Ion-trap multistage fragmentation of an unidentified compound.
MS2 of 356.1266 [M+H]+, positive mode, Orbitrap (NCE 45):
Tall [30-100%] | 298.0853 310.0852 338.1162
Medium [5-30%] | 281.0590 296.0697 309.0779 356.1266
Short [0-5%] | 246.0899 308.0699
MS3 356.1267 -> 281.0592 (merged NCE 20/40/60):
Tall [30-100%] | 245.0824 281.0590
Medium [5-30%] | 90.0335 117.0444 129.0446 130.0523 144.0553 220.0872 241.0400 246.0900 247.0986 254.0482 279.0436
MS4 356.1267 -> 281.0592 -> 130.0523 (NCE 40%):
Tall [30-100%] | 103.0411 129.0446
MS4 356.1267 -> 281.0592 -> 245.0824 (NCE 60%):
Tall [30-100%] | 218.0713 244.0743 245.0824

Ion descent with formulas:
C18H19ClN5O+ -(C3H9NO)-> C15H10ClN4+ -(ClH)-> C15H9N4+
Which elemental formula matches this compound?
C18H18ClN5O
Likely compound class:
Aniline and substituted anilines
Annotation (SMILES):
OCCCNc1cc(-c2ccnc(Nc3cccc(Cl)c3)n2)ccn1
